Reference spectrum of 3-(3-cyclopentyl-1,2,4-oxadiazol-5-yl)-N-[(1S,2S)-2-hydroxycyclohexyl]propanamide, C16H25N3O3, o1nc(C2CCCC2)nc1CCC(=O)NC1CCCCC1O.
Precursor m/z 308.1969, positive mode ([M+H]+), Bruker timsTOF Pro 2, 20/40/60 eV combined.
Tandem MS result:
165.0669 ... 999
290.1873 ... 932
308.1976 ... 842
193.0991 ... 547
98.0976 ... 425
137.0719 ... 279
125.0358 ... 233
81.0712 ... 182
